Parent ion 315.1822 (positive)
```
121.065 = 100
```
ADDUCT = [M+H]+
CANDIDATE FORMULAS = C14H23FN4O3 (-1.6 ppm), C17H22N4O2 (+2.1 ppm), C10H27N4O5P (+9.6 ppm), C15H21F3N4 (+9.8 ppm); 28 CHNOPSFCl formulas within 10 ppm
FORMULA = C17H22N4O2
FRAGMENTS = 121.065 C8H9O+
DIAGNOSTIC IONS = 121.065 = methoxybenzyl
GROUPS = amide; methoxy; primary amine; benzene ring; pyrrolidine; pyrazole
SMILES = COc1ccc(Cn2cc(C(=O)N3CCC(CN)C3)cn2)cc1
INSTRUMENT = Bruker timsTOF Pro 2
COLLISION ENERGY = 40 eV
CCS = 182.9
